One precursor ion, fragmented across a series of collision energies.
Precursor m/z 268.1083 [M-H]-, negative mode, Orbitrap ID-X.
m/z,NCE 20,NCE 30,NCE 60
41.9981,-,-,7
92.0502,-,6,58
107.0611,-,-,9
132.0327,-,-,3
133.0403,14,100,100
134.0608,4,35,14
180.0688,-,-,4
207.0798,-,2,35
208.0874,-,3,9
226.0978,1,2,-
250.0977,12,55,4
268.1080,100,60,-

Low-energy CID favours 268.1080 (C15H14N3O2-), whereas high-energy CID favours 133.0403 (C7H5N2O-).
Q: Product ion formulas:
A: 250.0977 C15H12N3O-; 207.0798 C13H9N3-; 134.0608 C8H8NO-; 133.0403 C7H5N2O-; 92.0502 C6H6N-
Q: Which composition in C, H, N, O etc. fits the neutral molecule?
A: C15H15N3O2
Q: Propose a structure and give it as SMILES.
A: CC(=O)Nc1ccc(C(=O)Nc2ccccc2N)cc1
Q: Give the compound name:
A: Tacedinaline
